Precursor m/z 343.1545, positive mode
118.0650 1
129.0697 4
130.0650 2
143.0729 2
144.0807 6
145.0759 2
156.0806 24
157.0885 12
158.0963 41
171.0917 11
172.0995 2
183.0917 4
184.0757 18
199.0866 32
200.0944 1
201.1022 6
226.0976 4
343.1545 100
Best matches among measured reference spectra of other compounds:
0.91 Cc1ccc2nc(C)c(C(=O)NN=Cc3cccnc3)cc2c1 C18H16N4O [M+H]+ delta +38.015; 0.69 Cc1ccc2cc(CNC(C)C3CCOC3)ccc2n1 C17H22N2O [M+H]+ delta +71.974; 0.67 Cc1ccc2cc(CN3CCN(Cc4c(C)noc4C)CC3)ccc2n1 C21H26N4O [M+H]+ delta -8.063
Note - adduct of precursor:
[M+H]+
Which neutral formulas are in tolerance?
C21H18N4O (-2.4 ppm), C12H26N2O7S (+3.4 ppm), C18H27FOS2 (-4.4 ppm); 25 CHNOPSFCl formulas within 5 ppm
Identify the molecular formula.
C21H18N4O
Identify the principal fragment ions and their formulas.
199.0866 C12H11N2O+; 184.0757 C12H10NO+; 158.0963 C11H12N+; 157.0885 C11H11N+; 156.0806 C11H10N+
Structure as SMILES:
Cc1ccc2nc(C)c(C(=O)NN=Cc3c[nH]c4ccccc34)cc2c1
MS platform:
Orbitrap ID-X
Which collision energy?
stepped or merged NCE 20/45/60
